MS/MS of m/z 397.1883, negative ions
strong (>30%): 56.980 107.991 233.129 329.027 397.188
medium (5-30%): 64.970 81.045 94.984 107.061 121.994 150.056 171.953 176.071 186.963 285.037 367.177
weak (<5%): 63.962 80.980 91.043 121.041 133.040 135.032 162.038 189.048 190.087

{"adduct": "[M-H]-", "neutral_mass": "398.1954", "formula": "C21H26N4O4", "neutral_losses": "CH2O (formaldehyde) to 367.177", "smiles": "COC(=O)c1ccc(N2CCN(C(=O)c3cn[nH]c3C3CCCO3)C(C)C2)cc1", "instrument": "Orbitrap ID-X, MSn scans merged into one pseudo-MS2", "collision_energy": "stepped or merged NCE 20/40/45/60"}
